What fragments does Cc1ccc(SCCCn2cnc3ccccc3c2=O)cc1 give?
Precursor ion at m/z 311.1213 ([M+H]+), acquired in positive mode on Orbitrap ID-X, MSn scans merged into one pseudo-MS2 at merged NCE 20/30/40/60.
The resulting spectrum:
#mass/charge|abundance|assignment
165.073|100|C10H13S+
137.042|80|C8H9S+
44.979|52|CHS+
311.121|30|C18H19N2OS+
123.026|24|C7H7S+
187.086|23|C11H11N2O+
163.057|16|C10H11S+
79.054|12|C6H7+
148.034|10|C9H8S+
91.054|10|C7H7+
129.045|10|C8H5N2+
147.026|9|C9H7S+
65.039|9|
159.055|6|C9H7N2O+
95.049|5|
93.070|5|C7H9+
130.029|4|C8H4NO+
73.010|4|C3H5S+
147.055|3|C8H7N2O+
130.040|3|
